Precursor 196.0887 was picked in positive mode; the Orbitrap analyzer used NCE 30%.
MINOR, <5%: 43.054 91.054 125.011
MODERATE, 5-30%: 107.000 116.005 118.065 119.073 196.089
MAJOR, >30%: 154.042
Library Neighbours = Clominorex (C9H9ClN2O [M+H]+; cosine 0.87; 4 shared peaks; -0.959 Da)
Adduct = [M+H-H2O]+
Neutral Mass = 213.0920
Formula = C11H16ClNO
Neutral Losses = C3H6 (propene) to 154.042
Groups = alcohol, secondary amine, benzene ring, aryl chloride
Smiles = CC(C)NCC(O)c1ccccc1Cl
Name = Clorprenaline
